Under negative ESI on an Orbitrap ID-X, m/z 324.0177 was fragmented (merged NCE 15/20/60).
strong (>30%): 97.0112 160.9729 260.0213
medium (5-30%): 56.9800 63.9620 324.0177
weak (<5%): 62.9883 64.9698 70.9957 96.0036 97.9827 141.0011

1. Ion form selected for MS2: [M-H]-
2. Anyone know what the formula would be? C11H13F2NO4S2
3. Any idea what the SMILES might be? Cc1ccsc1S(=O)(=O)N1CCC(C(=O)O)C(F)(F)C1
